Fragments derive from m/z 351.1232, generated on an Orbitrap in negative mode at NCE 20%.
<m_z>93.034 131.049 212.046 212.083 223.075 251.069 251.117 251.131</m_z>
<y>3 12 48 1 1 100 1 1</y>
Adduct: [M-H]-
Best-fit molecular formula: C21H20O5
Main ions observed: 251.069 C16H11O3-; 212.046 C13H8O3-; 131.049 C9H7O-
What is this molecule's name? 5-(4-(4-(Prop-2-yn-1-yloxy)benzoyl)phenoxy)pentanoic acid
Top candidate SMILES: C#CCOc1ccc(C(=O)c2ccc(OCCCCC(=O)O)cc2)cc1
